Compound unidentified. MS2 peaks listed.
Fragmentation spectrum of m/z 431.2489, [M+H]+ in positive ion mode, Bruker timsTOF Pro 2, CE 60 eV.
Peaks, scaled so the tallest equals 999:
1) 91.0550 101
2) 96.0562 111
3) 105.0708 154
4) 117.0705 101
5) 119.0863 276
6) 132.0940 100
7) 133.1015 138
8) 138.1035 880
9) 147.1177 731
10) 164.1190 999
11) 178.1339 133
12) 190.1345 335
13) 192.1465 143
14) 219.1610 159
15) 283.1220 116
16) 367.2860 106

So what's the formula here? C23H34N4O2S
Structural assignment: Cc1c(C)c(C)c(S(=O)(=O)N2CCCC(c3nnc4n3CCCCC4)C2)c(C)c1C
